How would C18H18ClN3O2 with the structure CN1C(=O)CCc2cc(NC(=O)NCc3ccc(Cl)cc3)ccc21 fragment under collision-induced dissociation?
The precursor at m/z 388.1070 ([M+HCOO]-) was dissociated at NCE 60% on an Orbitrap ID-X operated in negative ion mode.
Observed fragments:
big peaks: 160.0635 / 175.0869
mid-size peaks: 44.9977
